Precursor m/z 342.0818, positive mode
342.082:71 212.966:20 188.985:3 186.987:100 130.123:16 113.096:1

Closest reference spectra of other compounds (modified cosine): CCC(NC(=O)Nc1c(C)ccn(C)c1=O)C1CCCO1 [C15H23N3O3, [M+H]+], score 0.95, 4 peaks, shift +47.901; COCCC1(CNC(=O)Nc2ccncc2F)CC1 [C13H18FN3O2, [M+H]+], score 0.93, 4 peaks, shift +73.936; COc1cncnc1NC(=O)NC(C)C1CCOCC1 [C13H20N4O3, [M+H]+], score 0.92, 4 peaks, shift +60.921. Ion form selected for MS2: [M+H]+. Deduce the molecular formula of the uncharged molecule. C14H20BrN3O2. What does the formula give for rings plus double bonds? 6. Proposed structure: Cc1nccc(NC(=O)NCC2(C)CCCCO2)c1Br. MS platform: Bruker timsTOF Pro 2. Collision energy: 20 eV. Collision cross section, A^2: 169.2.
